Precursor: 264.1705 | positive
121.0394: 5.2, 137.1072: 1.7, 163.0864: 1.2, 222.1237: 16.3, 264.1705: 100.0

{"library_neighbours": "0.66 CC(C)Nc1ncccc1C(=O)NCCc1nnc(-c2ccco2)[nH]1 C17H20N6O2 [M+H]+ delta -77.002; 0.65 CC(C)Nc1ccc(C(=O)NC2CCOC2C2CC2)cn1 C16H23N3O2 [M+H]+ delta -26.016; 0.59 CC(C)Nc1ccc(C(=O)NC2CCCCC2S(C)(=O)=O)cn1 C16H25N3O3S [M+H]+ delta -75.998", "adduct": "[M+H]+", "neutral_mass": "263.1634", "formula": "C14H21N3O2", "smiles": "CC(C)Nc1ccc(C(=O)NC2(C)CCOC2)cn1", "instrument": "Orbitrap ID-X", "collision_energy": "NCE 20%"}
